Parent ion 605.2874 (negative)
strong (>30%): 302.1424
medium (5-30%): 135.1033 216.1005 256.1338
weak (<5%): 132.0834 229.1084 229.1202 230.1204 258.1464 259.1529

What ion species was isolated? [2M-H]-. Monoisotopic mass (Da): 303.1471. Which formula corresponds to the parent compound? C17H21NO4. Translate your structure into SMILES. CC(Cc1ccc(NC(=O)C2CC3CCC2O3)cc1)C(=O)O. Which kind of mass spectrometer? Bruker timsTOF Pro 2. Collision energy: 60 eV. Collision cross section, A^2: 242.2.
